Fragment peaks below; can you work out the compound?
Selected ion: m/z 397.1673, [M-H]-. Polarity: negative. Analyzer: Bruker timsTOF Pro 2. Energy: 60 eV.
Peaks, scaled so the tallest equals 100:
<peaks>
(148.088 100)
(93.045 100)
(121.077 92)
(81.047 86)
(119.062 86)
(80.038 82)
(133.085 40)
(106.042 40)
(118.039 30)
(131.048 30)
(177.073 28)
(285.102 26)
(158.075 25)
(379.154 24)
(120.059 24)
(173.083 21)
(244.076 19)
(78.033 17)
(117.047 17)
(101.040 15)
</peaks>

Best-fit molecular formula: C24H22N4O2. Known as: 3-{1-[4-(2-phenylethynyl)benzoyl]piperidin-3-yl}-1H-pyrazole-5-carboxamide. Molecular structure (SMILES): NC(=O)c1cc(C2CCCN(C(=O)c3ccc(C#Cc4ccccc4)cc3)C2)n[nH]1.
